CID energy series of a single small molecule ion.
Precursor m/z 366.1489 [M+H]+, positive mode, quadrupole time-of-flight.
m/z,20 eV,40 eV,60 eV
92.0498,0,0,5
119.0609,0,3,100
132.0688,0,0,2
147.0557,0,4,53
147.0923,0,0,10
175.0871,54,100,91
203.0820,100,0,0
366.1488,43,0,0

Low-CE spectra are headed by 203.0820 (C11H11N2O2+); high-CE spectra are headed by 119.0609 (C7H7N2+).
Fragments: 203.0820 C11H11N2O2+, 175.0871 C10H11N2O+, 147.0557 C8H7N2O+, 119.0609 C7H7N2+
Formula: C17H23N3O4S
Smiles: CCn1c(=O)n(CC(=O)N2CCCC(S(C)(=O)=O)C2)c2ccccc21
